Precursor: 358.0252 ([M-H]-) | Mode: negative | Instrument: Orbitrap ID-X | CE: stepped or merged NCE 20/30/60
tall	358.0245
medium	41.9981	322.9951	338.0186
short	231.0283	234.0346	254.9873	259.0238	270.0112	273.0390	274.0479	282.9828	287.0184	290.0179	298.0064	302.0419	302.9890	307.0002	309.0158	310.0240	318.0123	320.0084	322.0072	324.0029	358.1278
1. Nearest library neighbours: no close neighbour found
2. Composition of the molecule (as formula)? C16H10ClF4NO2
3. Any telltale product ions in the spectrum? 41.9981 = cyanate
4. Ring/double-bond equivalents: 10
5. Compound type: Organoheterocyclic compounds > Indoles and derivatives > Indolines
6. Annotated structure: COc1ccc(Cl)cc1C1(F)C(=O)Nc2cc(C(F)(F)F)ccc21
7. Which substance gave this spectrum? Flindokalner
